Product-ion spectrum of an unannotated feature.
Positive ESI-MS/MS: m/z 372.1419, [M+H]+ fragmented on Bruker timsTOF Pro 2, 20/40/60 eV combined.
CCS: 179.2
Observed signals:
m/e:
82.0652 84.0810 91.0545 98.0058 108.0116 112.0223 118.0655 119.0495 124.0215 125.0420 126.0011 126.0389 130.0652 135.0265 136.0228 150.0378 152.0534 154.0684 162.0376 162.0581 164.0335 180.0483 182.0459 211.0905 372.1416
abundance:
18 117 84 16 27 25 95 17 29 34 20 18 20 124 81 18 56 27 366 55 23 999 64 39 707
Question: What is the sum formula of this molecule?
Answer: C16H25N3O3S2
Question: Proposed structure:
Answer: CN(C(=O)c1scnc1C1CCCC1)C1CCN(S(C)(=O)=O)CC1
Question: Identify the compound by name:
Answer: 4-cyclopentyl-N-(1-methanesulfonylpiperidin-4-yl)-N-methyl-1,3-thiazole-5-carboxamide
